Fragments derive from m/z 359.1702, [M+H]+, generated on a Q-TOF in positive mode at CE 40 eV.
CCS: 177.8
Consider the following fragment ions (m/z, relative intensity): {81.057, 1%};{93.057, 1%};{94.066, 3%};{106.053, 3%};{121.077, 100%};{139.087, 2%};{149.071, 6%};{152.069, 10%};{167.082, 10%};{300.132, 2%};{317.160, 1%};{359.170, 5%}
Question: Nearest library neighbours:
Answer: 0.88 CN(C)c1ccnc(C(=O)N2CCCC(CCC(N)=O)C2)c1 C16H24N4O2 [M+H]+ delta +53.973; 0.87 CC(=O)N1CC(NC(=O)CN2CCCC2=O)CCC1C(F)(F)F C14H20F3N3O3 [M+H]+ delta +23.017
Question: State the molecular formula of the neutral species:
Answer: C16H21F3N4O2
Question: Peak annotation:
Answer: 167.082 C8H11N2O2+, 152.069 C6H9F3N+, 149.071 C8H9N2O+, 121.077 C7H9N2+
Question: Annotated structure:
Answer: C(F)(F)(F)C1CCC(NC(C)=O)CN1C(=O)c1cc(N(C)C)ccn1
